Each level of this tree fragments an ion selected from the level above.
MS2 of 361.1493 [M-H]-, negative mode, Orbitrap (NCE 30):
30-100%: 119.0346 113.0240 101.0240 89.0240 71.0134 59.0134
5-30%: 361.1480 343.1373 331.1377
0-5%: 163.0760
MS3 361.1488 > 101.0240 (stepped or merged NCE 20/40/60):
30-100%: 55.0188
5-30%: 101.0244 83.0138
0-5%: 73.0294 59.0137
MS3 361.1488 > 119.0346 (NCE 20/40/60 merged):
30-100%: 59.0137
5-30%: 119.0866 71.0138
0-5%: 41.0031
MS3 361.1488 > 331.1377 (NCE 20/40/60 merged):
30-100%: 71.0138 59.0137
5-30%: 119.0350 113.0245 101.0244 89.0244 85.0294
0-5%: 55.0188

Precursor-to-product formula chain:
C16H25O9- -(C12H20O6)-> C4H5O3-
C16H25O9- -(C12H18O5)-> C4H7O4-
C16H25O9- -(CH2O)-> C15H23O8-
Which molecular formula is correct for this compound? C16H26O9. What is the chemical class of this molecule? Lipids and lipid-like molecules > Prenol lipids > Terpene glycosides. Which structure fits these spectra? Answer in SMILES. CC1=C(COC2OC(CO)C(O)C(O)C2O)C(C(CO)C(=O)O)CC1.
